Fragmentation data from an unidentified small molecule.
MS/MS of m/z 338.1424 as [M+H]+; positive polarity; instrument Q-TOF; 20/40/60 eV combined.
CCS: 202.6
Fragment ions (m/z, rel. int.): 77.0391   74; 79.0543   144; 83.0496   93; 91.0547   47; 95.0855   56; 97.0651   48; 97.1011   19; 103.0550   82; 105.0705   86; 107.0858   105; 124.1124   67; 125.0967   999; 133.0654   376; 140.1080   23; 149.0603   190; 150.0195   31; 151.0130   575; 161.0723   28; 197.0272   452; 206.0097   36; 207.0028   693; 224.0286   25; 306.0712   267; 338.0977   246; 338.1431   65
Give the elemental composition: C17H23NO4S
Candidate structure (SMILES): CC1Cc2cc(S(=O)(=O)NC3C4CCOC4C3(C)C)ccc2O1
